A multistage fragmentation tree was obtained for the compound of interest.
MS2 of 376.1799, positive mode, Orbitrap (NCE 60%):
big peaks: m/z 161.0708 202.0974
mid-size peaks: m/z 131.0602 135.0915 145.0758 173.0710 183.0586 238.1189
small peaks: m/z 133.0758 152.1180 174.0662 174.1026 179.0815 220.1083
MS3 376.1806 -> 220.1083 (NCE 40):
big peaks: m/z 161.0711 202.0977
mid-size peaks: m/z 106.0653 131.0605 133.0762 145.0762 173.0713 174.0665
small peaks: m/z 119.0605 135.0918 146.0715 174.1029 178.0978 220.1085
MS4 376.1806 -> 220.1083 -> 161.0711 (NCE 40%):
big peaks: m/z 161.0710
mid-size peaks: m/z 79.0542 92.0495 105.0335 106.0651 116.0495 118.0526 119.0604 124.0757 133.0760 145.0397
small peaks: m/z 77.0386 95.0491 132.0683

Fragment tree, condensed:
C18H26N5O2S+ -(C7H12N2S)-> C11H14N3O2+ -(C2H5NO)-> C9H9N2O+
Determine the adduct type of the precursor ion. [M+H]+. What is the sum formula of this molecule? C18H25N5O2S. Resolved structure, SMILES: c1(NC(=O)c2cnn3c2CC(CNC(C)=O)CC3)ncc(C(C)(C)C)s1.
